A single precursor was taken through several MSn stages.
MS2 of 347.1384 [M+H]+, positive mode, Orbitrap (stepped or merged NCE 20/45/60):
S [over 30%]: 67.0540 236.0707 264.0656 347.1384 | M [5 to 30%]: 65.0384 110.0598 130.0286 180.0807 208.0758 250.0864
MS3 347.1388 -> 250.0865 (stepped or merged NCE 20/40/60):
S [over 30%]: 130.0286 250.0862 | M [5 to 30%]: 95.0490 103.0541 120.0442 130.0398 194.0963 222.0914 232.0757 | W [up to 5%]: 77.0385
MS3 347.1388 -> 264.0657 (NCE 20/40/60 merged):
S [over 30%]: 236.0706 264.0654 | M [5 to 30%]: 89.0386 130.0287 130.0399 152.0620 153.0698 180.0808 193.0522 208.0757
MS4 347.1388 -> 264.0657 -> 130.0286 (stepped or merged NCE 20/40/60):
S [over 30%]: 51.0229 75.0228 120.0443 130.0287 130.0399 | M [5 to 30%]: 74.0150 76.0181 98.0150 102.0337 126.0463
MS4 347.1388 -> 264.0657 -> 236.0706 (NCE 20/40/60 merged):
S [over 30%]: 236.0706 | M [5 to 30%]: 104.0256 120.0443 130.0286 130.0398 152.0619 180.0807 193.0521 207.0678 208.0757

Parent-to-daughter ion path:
C21H19N2O3+ -(C5H7NO)-> C16H12NO2+
C21H19N2O3+ -(C5H9N)-> C16H10NO3+ -(C8H6O2)-> C8H4NO+
C21H19N2O3+ -(C5H9N)-> C16H10NO3+ -(CO)-> C15H10NO2+
FORMULA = C21H18N2O3
SMILES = Cc1cc(N2C(=O)c3ccccc3C2=O)ccc1C(=O)N1CC=CCC1
